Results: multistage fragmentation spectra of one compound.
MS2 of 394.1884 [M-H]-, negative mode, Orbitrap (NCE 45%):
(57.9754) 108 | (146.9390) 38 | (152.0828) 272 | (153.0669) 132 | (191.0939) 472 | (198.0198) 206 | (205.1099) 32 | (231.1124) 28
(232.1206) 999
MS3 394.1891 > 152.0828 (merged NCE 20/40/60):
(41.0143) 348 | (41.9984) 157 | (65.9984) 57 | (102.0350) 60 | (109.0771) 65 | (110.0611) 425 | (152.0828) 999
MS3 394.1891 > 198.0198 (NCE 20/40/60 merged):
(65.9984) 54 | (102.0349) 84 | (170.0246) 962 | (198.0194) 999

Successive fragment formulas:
C21H24N5O3- -(C14H14N2O2)-> C7H10N3O-
1. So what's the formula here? C21H25N5O3
2. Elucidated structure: CCCc1cc(=O)nc(-n2nc(C)cc2NC(=O)CCc2ccc(OC)cc2)[nH]1
